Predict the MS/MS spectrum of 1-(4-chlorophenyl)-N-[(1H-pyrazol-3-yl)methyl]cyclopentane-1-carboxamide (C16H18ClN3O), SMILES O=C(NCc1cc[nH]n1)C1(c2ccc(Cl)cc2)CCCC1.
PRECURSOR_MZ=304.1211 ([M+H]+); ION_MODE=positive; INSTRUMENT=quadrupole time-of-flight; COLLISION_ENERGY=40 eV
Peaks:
    67.0544=3%
    81.0447=7%
    125.0157=100%
    179.0627=27%
CCS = 174.1
